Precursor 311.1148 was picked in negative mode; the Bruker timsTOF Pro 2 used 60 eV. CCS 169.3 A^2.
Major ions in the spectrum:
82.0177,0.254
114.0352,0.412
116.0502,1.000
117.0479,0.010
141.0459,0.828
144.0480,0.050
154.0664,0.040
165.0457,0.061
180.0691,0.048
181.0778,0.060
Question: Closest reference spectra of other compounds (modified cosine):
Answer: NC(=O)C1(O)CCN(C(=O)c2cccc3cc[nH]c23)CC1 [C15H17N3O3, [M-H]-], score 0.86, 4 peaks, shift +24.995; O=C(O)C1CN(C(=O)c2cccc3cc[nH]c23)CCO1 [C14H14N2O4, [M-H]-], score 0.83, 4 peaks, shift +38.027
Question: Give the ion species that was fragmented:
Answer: [M-H]-
Question: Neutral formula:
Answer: C16H16N4O3
Question: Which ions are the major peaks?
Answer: 141.0459 C9H5N2-; 116.0502 C8H6N-; 114.0352 C8H4N-
Question: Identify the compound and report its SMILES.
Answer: O=C(NC1COCC1Oc1cn[nH]c1)c1cccc2cc[nH]c12
Question: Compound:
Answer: N-[(3S,4S)-4-(1H-pyrazol-4-yloxy)oxolan-3-yl]-1H-indole-7-carboxamide
